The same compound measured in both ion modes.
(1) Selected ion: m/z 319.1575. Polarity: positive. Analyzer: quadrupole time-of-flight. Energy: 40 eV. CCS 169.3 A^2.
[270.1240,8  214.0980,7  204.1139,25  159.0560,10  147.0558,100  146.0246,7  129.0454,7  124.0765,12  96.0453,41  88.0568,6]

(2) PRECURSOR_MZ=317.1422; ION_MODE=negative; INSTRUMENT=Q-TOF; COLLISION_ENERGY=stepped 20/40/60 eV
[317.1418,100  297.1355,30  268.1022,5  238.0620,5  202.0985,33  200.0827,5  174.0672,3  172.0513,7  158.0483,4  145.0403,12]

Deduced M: 318.1502 from 319.1575 as [M+H]+, 318.1495 from 317.1422 as [M-H]-.
Q: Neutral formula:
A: C16H19FN4O2
Q: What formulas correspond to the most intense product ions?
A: from the [M-H]- precursor, 297.1355 C16H17N4O2-, 238.0620 C13H8N3O2-, 202.0985 C11H12N3O-, 172.0513 C9H6N3O-, 145.0403 C8H5N2O-
Q: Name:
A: N-ethyl-3-fluoro-N-[(4-oxo-3,4-dihydroquinazolin-2-yl)methyl]pyrrolidine-3-carboxamide
Q: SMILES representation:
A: CCN(Cc1nc2ccccc2c(=O)[nH]1)C(=O)C1(F)CCNC1
